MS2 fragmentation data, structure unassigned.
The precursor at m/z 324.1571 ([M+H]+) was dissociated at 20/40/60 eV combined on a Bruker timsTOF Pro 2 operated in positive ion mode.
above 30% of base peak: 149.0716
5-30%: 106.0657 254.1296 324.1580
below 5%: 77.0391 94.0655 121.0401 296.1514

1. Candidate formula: C16H17N7O
2. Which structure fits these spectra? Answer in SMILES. O=C(Nc1ccc(Cc2nnn[nH]2)cc1)c1[nH]nc2c1CCCC2
